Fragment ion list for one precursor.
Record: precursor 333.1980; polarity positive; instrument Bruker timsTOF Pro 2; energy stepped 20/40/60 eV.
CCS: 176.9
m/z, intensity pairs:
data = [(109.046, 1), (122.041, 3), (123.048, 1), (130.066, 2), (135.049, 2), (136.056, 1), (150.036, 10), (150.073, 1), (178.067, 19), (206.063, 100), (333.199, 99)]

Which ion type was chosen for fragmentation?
[M+H]+
Which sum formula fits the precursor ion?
C19H26FN2O2+
Interpreted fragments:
206.063 C11H9FNO2+; 178.067 C10H9FNO+; 150.036 C8H5FNO+
Q: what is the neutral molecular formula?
C19H25FN2O2
Substructure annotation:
amide, lactam, benzene ring, aryl fluoride
Give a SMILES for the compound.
CCC1CCCCCN1C(=O)c1cc(N2CCCC2=O)ccc1F
